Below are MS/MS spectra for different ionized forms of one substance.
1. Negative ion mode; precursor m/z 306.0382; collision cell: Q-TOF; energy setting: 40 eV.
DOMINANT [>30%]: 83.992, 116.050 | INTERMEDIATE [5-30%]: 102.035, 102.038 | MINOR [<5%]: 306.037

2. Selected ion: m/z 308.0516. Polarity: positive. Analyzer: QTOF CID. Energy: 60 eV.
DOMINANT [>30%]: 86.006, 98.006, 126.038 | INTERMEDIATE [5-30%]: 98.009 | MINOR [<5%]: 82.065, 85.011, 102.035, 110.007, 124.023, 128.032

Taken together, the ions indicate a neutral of 307.0455 from 306.0382 as [M-H]-, 307.0443 from 308.0516 as [M+H]+.
formula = C13H13N3O2S2
fragments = from the [M-H]- precursor, 102.035 C7H4N-; 83.992 C3H2NS-
smiles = c1cccc(S(=O)(=O)NC(C)(C)c2nccs2)c1C#N
